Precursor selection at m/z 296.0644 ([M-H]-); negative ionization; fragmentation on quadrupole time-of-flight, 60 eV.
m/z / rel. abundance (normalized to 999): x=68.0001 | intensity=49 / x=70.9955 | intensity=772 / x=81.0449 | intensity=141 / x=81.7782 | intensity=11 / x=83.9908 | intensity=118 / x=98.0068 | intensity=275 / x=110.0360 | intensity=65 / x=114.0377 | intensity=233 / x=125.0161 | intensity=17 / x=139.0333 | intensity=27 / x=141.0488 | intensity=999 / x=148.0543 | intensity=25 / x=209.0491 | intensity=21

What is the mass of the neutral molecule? 297.0718. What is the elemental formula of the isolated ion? C11H14N5OS2-. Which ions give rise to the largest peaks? 141.0488 C6H9N2S-, 114.0377 C5H8NS-, 98.0068 C4H4NS-, 83.9908 C3H2NS-. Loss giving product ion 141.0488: C5H5N3OS. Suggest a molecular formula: C11H15N5OS2. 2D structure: CCc1nnc(NC(=O)N(C)Cc2scnc2C)s1.
